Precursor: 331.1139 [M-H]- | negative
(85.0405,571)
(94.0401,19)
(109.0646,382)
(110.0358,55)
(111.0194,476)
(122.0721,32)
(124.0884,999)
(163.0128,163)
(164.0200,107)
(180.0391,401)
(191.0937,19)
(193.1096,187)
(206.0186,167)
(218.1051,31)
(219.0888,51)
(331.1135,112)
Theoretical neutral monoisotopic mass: 332.1209. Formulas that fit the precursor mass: C12H15F3N6O2 (+1.0 ppm), C15H22FO5P (+6.9 ppm), C12H27Cl2N2O2P (+7.4 ppm), C14H18F2N2O5 (+8.4 ppm); 73 CHNOPSFCl formulas within 10 ppm. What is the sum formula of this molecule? C12H15F3N6O2. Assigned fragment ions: 206.0186 C6H3F3N3O2-, 193.1096 C9H13N4O-, 180.0391 C5H5F3N3O-, 124.0884 C6H10N3-, 85.0405 C3H5N2O-. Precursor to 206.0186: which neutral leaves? C6H11N3. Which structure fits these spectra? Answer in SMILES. CCc1cc(NC(=O)NC(C)c2nc(C(F)(F)F)no2)n(C)n1. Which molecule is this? 3-(3-ethyl-1-methyl-1H-pyrazol-5-yl)-1-{1-[3-(trifluoromethyl)-1,2,4-oxadiazol-5-yl]ethyl}urea. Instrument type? Bruker timsTOF Pro 2. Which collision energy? stepped 20/40/60 eV. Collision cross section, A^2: 176.9.
